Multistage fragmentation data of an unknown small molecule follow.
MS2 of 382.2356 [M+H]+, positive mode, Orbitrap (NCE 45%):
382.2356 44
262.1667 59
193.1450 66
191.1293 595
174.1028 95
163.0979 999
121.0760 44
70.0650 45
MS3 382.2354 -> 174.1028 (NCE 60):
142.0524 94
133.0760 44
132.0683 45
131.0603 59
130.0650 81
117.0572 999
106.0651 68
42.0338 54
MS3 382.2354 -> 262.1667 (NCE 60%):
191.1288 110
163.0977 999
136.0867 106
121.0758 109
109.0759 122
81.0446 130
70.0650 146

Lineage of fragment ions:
C20H28N7O+ -(C10H16N4O)-> C10H12N3+
C20H28N7O+ -(C7H8N2)-> C13H20N5O+
Anyone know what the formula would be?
C20H27N7O
Can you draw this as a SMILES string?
Cc1nc(C(=O)N2CCn3nc(C4CC4)cc3C2)nc(N2CCC(N)C2)c1C
